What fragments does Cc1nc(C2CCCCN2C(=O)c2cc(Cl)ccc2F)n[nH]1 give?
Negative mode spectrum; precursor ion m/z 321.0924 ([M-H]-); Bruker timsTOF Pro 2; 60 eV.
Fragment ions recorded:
{"ions": {"108.0566": 384, "115.0330": 202, "141.0307": 494, "142.0317": 324, "151.0077": 999, "160.0409": 383, "175.9905": 241, "203.0050": 228, "210.0555": 737, "245.0588": 282, "247.0361": 223, "258.0429": 243}}
